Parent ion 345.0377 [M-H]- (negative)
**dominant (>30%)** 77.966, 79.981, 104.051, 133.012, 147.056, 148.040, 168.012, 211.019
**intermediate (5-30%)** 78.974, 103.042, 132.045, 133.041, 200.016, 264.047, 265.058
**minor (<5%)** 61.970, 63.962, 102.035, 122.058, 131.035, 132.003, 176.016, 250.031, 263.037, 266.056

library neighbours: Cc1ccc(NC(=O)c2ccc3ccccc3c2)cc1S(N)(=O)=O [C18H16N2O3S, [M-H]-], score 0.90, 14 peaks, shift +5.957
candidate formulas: C16H14N2O3S2 (+1.1 ppm), C13H13ClF2N4OS (-4.9 ppm), C10H16ClF5O3S (+6.0 ppm), C14H5F3N6O2 (+6.8 ppm), C7H15Cl2F3N4O4 (+7.9 ppm); 131 CHNOPSFCl formulas within 10 ppm
formula: C16H14N2O3S2
smiles: Cc1ccc(NC(=O)c2ccc3sccc3c2)cc1S(N)(=O)=O
instrument: Bruker timsTOF Pro 2
collision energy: 60 eV
ccs: 183.5
